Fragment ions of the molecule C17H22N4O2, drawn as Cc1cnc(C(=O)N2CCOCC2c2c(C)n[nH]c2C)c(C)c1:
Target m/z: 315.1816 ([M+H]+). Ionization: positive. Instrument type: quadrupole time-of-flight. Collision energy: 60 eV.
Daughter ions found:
m/z (Th),rel. int.,annotation
139.087,3,C7H11N2O+
133.076,44,C8H9N2+
124.076,3,C7H10NO+
110.084,2,C6H10N2+
109.076,3,C6H9N2+
106.065,100,C7H8N+
79.055,27,
77.039,28,C6H5+
Ion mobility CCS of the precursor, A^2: 169.8
